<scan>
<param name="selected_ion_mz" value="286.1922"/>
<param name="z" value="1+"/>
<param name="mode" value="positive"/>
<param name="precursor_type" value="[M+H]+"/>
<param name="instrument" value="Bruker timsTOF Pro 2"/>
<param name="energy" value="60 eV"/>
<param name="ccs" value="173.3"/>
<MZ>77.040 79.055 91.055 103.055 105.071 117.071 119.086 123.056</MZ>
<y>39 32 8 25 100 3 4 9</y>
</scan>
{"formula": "C17H23N3O", "smiles": "Cc1cc(C(=O)NCc2ccccc2CC(C)C)nn1C"}
